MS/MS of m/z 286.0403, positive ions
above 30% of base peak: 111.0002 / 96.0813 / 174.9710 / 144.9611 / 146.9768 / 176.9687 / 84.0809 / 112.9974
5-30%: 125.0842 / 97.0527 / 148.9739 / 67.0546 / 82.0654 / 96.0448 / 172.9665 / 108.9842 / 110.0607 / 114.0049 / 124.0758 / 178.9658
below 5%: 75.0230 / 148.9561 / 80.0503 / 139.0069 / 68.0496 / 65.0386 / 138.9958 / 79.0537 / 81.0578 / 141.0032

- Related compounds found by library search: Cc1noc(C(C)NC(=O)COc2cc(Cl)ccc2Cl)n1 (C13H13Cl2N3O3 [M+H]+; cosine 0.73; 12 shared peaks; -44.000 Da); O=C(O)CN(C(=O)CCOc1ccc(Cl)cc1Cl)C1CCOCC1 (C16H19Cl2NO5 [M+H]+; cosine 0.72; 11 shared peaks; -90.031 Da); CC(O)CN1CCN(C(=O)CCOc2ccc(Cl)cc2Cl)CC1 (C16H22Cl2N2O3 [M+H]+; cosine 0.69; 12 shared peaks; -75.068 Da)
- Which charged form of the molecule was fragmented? [M+H-H2O]+
- Monoisotopic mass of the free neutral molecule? 303.0429
- What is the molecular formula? C13H15Cl2NO3
- Give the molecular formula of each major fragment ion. 174.9710 C7H5Cl2O+; 146.9768 C6H5Cl2+; 144.9611 C6H3Cl2+; 111.0002 C6H4Cl+; 96.0813 C6H10N+
- Structure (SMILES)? c1(Cl)cc(Cl)ccc1OCC(=O)NCC1(CO)CC1
- Library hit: 2-(2,4-dichlorophenoxy)-N-{[1-(hydroxymethyl)cyclopropyl]methyl}acetamide
- Instrument: Bruker timsTOF Pro 2
- CE: 40 eV
- CCS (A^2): 163.2
